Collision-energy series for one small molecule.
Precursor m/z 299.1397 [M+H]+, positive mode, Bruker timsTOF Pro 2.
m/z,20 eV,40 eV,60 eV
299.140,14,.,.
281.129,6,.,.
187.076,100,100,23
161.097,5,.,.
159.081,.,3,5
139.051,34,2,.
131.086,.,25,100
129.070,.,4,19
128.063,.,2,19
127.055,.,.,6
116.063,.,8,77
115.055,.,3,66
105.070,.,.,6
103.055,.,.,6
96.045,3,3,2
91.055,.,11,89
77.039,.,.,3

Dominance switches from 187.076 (C12H11O2+) to 131.086 (C10H11+) across the collision energy range.
fragments	187.076 C12H11O2+; 139.051 C6H7N2O2+; 131.086 C10H11+; 129.070 C10H9+; 128.063 C10H8+; 116.063 C9H8+; 115.055 C9H7+
formula	C17H18N2O3
smiles	Cc1ccc(C)c2c(C)c(C(=O)NCCc3ccon3)oc12
